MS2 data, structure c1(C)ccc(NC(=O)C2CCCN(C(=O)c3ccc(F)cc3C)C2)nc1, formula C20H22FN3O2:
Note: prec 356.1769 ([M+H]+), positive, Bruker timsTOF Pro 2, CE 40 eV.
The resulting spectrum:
major [over 30%]: 137.040 [C8H6FO+]. moderate [5 to 30%]: 109.045 [C7H6F+]. minor [up to 5%]: 109.077 [C6H9N2+], 220.114 [C13H15FNO+].
